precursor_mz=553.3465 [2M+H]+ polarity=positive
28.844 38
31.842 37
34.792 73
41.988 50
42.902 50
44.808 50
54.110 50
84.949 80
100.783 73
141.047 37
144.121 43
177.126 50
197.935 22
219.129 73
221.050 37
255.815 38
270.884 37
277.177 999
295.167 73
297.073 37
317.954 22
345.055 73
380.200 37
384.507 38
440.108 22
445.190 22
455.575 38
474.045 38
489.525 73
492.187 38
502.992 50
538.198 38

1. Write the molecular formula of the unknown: C13H20N6O
2. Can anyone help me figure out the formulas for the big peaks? 277.177 C13H21N6O+
3. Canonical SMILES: Cc1nnc(CNC(=O)c2cc(CC(C)C)n[nH]2)n1C
4. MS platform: Bruker timsTOF Pro 2
5. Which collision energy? 20 eV
6. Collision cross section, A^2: 284.5
